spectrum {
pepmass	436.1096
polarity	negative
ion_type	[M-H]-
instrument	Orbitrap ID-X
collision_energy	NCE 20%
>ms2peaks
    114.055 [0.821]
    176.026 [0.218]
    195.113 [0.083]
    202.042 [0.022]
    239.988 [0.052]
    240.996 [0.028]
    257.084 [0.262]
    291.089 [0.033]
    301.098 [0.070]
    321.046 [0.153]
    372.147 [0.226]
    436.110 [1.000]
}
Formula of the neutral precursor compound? C20H24ClN3O4S
Identify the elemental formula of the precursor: C20H23ClN3O4S-
Annotated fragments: 372.147 C20H23ClN3O2-, 321.046 C15H14ClN2O2S-, 257.084 C15H14ClN2-, 195.113 C10H15N2O2-, 114.055 C5H8NO2-
Structural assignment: CC1=C(c2cccc(Cl)c2)S(=O)(=O)N=C1N1CCC(NC(=O)C2CCCO2)CC1
Compound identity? N-{1-[5-(3-CHLOROPHENYL)-4-METHYL-1,1-DIOXIDO-3-ISOTHIAZOLYL]-4-PIPERIDINYL}TETRAHYDRO-2-FURANCARBOXAMIDE
